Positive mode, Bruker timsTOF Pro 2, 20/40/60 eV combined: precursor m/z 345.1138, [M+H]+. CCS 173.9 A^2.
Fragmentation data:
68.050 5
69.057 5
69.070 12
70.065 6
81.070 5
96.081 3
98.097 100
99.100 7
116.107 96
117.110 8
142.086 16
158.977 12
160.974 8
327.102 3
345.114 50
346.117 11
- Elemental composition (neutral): C16H22Cl2N2O2
- Which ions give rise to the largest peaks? 142.086 C7H12NO2+; 116.107 C6H14NO+; 98.097 C6H12N+
- Loss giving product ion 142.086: C9H11Cl2N
- SMILES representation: CC(O)C1CCN(C(=O)NCCCc2ccc(Cl)cc2Cl)C1
